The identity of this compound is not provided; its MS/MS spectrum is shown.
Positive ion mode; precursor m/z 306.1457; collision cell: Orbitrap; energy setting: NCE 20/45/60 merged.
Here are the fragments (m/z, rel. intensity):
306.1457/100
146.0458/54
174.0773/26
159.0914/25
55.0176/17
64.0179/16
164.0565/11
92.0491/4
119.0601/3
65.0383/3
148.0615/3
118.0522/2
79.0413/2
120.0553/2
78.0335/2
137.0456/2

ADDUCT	[M+H]+
NEUTRAL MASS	305.1389
PRECURSOR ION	C16H16N7+
FRAGMENTS	174.0773 C8H8N5+; 159.0914 C10H11N2+; 146.0458 C6H4N5+
FORMULA	C16H15N7
RDBE	13
GROUPS	aniline nitrogen; benzene ring; imidazole
SMILES	Cc1nc2ccccc2n1C1CN(c2ccc3nncn3n2)C1
